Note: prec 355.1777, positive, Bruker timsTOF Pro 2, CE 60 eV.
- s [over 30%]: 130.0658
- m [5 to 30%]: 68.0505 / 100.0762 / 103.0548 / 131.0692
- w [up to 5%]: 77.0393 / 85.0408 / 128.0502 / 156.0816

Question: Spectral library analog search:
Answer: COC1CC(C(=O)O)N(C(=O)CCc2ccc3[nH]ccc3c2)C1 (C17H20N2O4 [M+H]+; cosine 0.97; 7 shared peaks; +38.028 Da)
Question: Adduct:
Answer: [M+H]+
Question: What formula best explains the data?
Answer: C19H22N4O3
Question: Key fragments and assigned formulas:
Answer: 130.0658 C9H8N+; 100.0762 C5H10NO+; 77.0393 C6H5+; 68.0505 C4H6N+
Question: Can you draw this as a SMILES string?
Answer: COC1CC(c2nnc(C)o2)N(C(=O)CCn2ccc3ccccc32)C1
Question: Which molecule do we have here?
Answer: 3-(1H-indol-1-yl)-1-[(2R,4R)-4-methoxy-2-(5-methyl-1,3,4-oxadiazol-2-yl)pyrrolidin-1-yl]propan-1-one
